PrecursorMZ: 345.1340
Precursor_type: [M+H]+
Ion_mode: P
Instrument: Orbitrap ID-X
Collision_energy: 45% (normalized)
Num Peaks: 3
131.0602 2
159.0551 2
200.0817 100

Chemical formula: C20H16N4O2. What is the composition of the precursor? C20H17N4O2+. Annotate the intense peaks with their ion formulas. 200.0817 C11H10N3O+. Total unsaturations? 15. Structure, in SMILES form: Cc1cc(NC(=O)c2cc(-c3ccccc3)on2)n(-c2ccccc2)n1.
